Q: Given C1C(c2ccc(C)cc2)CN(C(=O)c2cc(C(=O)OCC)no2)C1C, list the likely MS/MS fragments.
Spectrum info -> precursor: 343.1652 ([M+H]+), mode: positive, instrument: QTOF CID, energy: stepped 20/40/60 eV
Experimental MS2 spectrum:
above 30% of base peak: 105.070 [C8H9+] 159.117 [C12H15+] 343.166 [C19H23N2O4+]
5-30%: 68.014 [C3H2NO+] 91.055 [C7H7+] 96.045 [C5H6NO+] 115.055 [C9H7+] 117.070 [C9H9+] 129.070 [C10H9+] 131.086 [C10H11+] 134.097 [C9H12N+] 144.093 [C11H12+] 168.030 [C7H6NO4+] 211.073 [C9H11N2O4+] 301.119 [C16H17N2O4+]
CCS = 190.8
